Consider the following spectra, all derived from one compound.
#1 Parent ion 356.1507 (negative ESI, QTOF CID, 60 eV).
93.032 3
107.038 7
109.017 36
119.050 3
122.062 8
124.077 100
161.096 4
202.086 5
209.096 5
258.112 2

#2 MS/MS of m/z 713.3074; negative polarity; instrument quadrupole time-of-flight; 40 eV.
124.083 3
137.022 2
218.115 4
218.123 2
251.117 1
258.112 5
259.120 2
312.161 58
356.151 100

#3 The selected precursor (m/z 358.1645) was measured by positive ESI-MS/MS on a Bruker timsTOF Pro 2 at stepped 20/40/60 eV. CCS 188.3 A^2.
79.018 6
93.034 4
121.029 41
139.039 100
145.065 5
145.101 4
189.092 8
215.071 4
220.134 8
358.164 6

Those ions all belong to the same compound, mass 357.1580 from 356.1507 as [M-H]-, 357.1573 from 713.3074 as [2M-H]-, 357.1572 from 358.1645 as [M+H]+.
Question: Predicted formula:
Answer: C20H23NO5
Question: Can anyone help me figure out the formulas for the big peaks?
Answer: from the [M-H]- precursor, 202.086 C12H12NO2-; 161.096 C11H13O-; 124.077 C7H10NO-; 122.062 C7H8NO-; 107.038 C6H5NO-
Question: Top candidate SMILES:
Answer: Cc1oc(CN(C)C(=O)C2CCCOC2c2ccccc2)cc1C(=O)O
